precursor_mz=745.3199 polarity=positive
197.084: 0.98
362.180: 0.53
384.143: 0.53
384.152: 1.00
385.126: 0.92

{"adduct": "[2M+Na]+", "formula": "C18H24ClN5O", "fragments": "197.084 C10H14ClN2+", "smiles": "CC(C)Cn1cc(NC(=O)N2CCN(c3ccccc3Cl)CC2)cn1", "instrument": "Bruker timsTOF Pro 2", "collision_energy": "40 eV", "ccs": "291.7"}
